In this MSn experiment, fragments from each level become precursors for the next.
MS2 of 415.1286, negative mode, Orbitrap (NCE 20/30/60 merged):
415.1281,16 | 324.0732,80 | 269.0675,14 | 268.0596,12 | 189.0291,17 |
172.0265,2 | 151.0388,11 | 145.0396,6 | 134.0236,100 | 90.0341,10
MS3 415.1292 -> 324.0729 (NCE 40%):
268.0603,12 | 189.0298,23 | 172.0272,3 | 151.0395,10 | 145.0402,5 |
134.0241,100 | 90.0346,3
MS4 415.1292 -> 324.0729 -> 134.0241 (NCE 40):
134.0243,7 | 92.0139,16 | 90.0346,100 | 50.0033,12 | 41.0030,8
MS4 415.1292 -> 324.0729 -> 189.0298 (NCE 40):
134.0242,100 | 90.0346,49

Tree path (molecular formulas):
C24H19N2O5- -(C7H7)-> C17H12N2O5- -(C8H7O2)-> C9H5N2O3-
- What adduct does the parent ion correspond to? [M-H]-
- Elemental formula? C24H20N2O5
- Class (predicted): Organoheterocyclic compounds > Azoles > Pyrazoles
- Top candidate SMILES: COC(=O)c1ccc(Oc2cn[nH]c2-c2ccc(OCc3ccccc3)cc2O)cc1
